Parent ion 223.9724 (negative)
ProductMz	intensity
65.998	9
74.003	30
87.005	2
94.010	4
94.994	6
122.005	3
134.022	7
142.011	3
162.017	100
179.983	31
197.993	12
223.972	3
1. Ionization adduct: [M-H]-
2. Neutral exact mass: 224.9804
3. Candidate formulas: C5H8ClN3OS2 (-0.2 ppm), C9H2F2NO2P (+2.5 ppm), C6H3F3NO3P (-2.6 ppm), C7H3ClF3NO2 (-3.4 ppm); 5 CHNOPSFCl formulas within 5 ppm
4. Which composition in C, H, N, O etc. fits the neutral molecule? C7H3ClF3NO2
5. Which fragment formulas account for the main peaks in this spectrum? 179.983 C6H2ClF3N-, 142.011 C6H2F2NO-, 74.003 C5N-
6. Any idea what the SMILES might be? c1(Cl)cc(C(F)(F)F)cnc1C(=O)O
7. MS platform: Orbitrap ID-X, MSn scans merged into one pseudo-MS2
8. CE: merged NCE 15/20/40/60
